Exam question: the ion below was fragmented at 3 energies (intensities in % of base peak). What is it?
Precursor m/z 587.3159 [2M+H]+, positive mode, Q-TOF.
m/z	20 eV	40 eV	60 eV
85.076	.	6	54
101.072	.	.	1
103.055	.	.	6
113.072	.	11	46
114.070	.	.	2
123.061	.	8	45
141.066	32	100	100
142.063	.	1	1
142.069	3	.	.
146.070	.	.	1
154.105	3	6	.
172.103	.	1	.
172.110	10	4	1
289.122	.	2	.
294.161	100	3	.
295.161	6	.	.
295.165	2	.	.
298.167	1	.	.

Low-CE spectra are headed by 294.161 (C15H21FN3O2+); high-CE spectra are headed by 141.066 (C6H9N2O2+).
{"fragments": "294.161 C15H21FN3O2+; 172.110 C7H14N3O2+; 141.066 C6H9N2O2+; 113.072 C5H9N2O+; 85.076 C4H9N2+", "formula": "C15H20FN3O2", "smiles": "CC(c1ccccc1F)N(C)C(=O)CN1CCNCC1=O"}
